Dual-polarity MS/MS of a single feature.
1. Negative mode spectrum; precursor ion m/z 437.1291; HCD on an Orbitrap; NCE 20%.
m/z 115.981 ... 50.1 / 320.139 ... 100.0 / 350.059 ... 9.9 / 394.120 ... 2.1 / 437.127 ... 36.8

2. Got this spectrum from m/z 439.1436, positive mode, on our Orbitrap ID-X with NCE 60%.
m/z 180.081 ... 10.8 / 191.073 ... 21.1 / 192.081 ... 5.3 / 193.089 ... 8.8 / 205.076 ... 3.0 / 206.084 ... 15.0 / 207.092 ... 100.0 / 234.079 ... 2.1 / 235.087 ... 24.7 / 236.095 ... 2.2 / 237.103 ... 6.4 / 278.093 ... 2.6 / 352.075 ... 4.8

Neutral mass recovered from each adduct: 438.1364 from 437.1291 as [M-H]-; 438.1363 from 439.1436 as [M+H]+.
- What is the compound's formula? C22H22N4O4S
- Top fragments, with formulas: from the [M-H]- precursor, 350.059 C18H12N3O3S-, 320.139 C19H18N3O2-, 115.981 C3H2NO2S-
- Identify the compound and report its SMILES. O=C1Nc2ccc(CN3C(=O)CSC3=O)cc2C1=Cc1cc(CN2CCOCC2)c[nH]1
